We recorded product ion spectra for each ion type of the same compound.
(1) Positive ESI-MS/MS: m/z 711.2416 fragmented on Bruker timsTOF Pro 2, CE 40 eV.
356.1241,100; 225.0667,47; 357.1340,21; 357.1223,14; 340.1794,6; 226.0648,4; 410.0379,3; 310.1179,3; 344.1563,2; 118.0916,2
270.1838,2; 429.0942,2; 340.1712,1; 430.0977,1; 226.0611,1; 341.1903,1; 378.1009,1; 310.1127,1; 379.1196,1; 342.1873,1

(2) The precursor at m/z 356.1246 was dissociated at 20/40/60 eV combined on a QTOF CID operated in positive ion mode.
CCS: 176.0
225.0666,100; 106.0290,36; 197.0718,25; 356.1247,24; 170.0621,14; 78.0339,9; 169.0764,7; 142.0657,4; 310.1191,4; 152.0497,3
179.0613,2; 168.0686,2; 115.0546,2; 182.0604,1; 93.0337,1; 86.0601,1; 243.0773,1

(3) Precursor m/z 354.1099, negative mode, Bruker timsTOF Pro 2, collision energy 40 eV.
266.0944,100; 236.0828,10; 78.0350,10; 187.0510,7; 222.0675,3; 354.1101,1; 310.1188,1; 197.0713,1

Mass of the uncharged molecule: 355.1172 from 711.2416 as [2M+H]+; 355.1173 from 356.1246 as [M+H]+; 355.1172 from 354.1099 as [M-H]-.
FORMULA	C18H17N3O5
FRAGMENTS	from the [2M+H]+ precursor, 356.1241 C18H18N3O5+; 310.1179 C17H16N3O3+; 225.0667 C13H9N2O2+
NAME	4-[3-(pyridine-3-amido)benzoyl]morpholine-2-carboxylic acid
SMILES	O=C(Nc1cccc(C(=O)N2CCOC(C(=O)O)C2)c1)c1cccnc1
